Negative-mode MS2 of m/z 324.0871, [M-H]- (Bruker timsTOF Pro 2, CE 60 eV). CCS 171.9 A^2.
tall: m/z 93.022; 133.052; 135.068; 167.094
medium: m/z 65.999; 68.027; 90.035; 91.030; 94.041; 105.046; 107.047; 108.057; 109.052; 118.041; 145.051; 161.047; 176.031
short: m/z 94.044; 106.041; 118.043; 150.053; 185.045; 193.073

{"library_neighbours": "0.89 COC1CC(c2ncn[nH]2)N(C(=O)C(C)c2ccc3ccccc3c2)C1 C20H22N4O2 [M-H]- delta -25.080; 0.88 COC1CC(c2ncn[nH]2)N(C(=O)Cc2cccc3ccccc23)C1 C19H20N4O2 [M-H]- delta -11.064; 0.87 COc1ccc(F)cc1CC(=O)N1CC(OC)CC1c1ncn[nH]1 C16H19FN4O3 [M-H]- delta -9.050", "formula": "C13H16ClN5O3", "fragments": "167.094 C7H11N4O-; 161.047 C7H5N4O-; 135.068 C6H7N4-; 133.052 C6H5N4-; 108.057 C5H6N3-", "smiles": "c1(CC(=O)N2CC(OC)CC2c2ncn[nH]2)c(C)noc1Cl"}
